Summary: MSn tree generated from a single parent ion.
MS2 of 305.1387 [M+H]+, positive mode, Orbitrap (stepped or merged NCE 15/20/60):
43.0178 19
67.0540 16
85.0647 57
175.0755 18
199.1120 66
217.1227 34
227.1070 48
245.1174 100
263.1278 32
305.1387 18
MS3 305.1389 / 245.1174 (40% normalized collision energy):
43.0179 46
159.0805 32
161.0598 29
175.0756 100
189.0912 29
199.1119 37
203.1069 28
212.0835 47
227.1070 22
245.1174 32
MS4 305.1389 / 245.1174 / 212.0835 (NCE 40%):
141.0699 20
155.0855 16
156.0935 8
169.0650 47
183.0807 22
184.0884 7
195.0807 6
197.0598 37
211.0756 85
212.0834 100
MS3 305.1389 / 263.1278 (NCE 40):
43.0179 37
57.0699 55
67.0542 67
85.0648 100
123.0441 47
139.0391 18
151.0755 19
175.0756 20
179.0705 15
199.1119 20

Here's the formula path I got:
C17H21O5+, minus C2H4O2 gives C15H17O3+, minus CH5O gives C14H12O2+
C17H21O5+, minus C2H2O gives C15H19O4+
1. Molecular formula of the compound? C17H20O5
2. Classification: Organoheterocyclic compounds / Naphthofurans
3. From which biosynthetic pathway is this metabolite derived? Terpenoids / Sesquiterpenoids
4. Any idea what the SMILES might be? CC(=O)OC1c2c(C)coc2C(=O)C23OC2CCC(C)C13C
5. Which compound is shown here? 1,10-Epoxydecompositin
